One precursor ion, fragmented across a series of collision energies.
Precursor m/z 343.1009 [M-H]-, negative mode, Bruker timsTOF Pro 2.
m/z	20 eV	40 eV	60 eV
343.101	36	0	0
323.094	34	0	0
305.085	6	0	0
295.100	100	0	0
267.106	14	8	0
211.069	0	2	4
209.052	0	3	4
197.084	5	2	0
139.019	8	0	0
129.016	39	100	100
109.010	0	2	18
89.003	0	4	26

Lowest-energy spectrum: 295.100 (C16H12FN4O-) on top. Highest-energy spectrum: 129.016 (C6H3F2O-) on top.
fragments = 323.094 C17H12FN4O2-; 295.100 C16H12FN4O-; 129.016 C6H3F2O-; 109.010 C6H2FO-; 89.003 C6HO-
formula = C17H14F2N4O2
smiles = Cn1cnnc1-c1ccccc1NC(=O)COc1ccc(F)cc1F
